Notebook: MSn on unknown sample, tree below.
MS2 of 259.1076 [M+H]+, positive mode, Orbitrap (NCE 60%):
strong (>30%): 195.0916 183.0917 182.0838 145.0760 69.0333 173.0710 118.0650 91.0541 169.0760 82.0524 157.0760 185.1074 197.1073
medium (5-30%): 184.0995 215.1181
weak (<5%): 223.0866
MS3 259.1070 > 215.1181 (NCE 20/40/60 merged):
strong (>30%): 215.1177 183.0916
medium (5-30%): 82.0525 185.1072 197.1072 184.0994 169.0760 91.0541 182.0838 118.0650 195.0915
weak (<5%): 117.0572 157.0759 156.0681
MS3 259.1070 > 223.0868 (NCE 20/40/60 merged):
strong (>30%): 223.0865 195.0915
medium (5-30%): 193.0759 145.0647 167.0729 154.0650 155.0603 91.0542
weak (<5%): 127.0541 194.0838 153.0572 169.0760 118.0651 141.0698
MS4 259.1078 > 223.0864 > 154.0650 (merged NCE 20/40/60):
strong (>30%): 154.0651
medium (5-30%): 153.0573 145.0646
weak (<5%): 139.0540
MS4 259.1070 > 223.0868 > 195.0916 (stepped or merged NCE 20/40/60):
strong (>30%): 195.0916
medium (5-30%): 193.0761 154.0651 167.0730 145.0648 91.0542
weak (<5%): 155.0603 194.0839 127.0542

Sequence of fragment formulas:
C14H15N2O3+ -(CO2)-> C13H15N2O+
C14H15N2O3+ -(H4O2)-> C14H11N2O+ -(C3H3NO)-> C11H8N+
C14H15N2O3+ -(H4O2)-> C14H11N2O+ -(CO)-> C13H11N2+
Question: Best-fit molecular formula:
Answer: C14H14N2O3
Question: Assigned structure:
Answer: O=C(O)C1CCOC1c1nccn1-c1ccccc1
